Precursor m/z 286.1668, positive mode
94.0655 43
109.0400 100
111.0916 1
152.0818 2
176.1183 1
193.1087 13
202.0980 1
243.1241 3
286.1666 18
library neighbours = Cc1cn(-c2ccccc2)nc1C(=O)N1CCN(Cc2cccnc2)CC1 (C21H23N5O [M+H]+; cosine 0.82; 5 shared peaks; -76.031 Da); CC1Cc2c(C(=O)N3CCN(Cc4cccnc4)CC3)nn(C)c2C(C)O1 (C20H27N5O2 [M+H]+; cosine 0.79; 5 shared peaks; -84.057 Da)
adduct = [M+H]+
formula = C15H19N5O
fragments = 193.1087 C9H13N4O+, 109.0400 C5H5N2O+, 94.0655 C6H8N+
smiles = Cn1cc(C(=O)N2CCN(Cc3cccnc3)CC2)cn1
instrument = Bruker timsTOF Pro 2
collision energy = 20 eV
ccs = 172.7
